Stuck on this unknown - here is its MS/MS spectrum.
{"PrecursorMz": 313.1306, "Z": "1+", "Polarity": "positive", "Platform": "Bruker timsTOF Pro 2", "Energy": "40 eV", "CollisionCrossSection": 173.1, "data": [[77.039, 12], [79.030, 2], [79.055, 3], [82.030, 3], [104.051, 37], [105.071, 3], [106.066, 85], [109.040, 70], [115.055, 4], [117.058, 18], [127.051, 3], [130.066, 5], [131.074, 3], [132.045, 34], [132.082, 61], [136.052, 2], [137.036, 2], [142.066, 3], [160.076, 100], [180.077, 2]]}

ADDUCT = [M+H]+
FRAGMENTS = 160.076 C10H10NO+; 132.082 C9H10N+; 132.045 C8H6NO+; 117.058 C8H7N+; 109.040 C5H5N2O+; 106.066 C7H8N+; 104.051 C7H6N+; 77.039 C6H5+
FORMULA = C16H16N4O3
SMILES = COc1cncc(C(=O)NC2CCN(c3ccccc3)C2=O)n1
